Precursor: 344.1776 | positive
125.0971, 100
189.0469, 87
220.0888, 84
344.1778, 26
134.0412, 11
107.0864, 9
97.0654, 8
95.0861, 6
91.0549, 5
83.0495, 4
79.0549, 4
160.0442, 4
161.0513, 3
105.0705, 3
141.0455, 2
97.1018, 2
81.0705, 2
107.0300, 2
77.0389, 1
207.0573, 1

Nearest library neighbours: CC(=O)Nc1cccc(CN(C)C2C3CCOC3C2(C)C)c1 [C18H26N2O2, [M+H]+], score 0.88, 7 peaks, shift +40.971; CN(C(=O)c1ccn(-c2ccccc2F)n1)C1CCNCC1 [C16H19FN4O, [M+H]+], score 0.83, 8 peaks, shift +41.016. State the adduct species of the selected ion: [M+H]+. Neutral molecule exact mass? 343.1696. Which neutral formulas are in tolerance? C19H22FN3O2 (+2.1 ppm), C12H30N3O4PS (+2.5 ppm), C12H19F2N9O (+6.6 ppm); 46 CHNOPSFCl formulas within 10 ppm. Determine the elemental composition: C19H22FN3O2. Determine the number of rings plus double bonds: 10. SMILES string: CN(C(=O)c1ccn(-c2ccc(F)cc2)n1)C1C2CCOC2C1(C)C. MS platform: Bruker timsTOF Pro 2. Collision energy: 20/40/60 eV combined. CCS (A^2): 183.6.
